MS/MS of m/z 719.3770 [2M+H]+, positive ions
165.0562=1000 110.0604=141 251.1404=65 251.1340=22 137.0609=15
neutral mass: 359.1845
formula: C19H25N3O4
groups: amide, methoxy, tertiary amine, benzene ring, piperazine
smiles: COc1ccc(C(=O)N2CCN(Cc3c(C)noc3C)CC2)cc1OC
instrument: Bruker timsTOF Pro 2
collision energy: 60 eV
ccs: 279.4
